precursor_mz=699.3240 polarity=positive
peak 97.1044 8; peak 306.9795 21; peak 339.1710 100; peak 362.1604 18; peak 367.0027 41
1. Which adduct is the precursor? [2M+Na]+
2. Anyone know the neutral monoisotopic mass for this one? 338.1664
3. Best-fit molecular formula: C17H26N2O3S
4. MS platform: Bruker timsTOF Pro 2
5. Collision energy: 20/40/60 eV combined
6. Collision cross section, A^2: 249.6
